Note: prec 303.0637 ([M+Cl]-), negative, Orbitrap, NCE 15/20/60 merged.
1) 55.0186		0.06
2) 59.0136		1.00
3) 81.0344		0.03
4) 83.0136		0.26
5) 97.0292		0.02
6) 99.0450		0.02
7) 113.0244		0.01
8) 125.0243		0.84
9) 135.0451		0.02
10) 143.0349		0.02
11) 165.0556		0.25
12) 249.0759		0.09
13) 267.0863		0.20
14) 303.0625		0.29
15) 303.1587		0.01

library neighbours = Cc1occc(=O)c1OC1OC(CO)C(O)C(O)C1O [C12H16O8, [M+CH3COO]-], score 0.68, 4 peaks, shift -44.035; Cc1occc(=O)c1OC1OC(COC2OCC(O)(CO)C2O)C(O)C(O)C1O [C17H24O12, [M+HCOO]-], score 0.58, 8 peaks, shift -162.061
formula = C13H16O6
fragments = 267.0863 C13H15O6-; 165.0556 C9H9O3-; 125.0243 C6H5O3-; 83.0136 C4H3O2-; 59.0136 C2H3O2-
class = Organoheterocyclic compounds > Lactones > Gamma butyrolactones
smiles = O=C1CC(O)C(C(O)C(O)C(O)c2ccccc2)O1
name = (4R,5S)-4-hydroxy-5-[(1S,2R,3R)-1,2,3-trihydroxy-3-phenylpropyl]oxolan-2-one
main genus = Goniothalamus
